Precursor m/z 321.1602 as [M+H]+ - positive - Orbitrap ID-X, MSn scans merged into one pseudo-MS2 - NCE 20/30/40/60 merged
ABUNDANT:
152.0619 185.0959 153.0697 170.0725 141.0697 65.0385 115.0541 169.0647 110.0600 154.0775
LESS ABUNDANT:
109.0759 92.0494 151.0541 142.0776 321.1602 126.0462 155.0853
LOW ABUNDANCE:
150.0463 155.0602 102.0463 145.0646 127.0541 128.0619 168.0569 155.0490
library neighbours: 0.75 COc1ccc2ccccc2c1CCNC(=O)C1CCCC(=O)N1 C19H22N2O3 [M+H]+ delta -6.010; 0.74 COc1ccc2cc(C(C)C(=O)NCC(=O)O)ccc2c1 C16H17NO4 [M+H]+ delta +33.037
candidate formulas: C13H25F4O2P (+0.3 ppm), C20H20N2O2 (+1.4 ppm), C10H18F2N8O2 (+2.6 ppm); 19 CHNOPSFCl formulas within 5 ppm
formula: C20H20N2O2
precursor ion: C20H21N2O2+
fragments: 185.0959 C13H13O+, 170.0725 C12H10O+, 153.0697 C12H9+, 152.0619 C12H8+, 141.0697 C11H9+
groups: amide; methoxy; benzene ring; pyridine
smiles: COc1ccc2cc(C(C)C(=O)NCc3ccccn3)ccc2c1
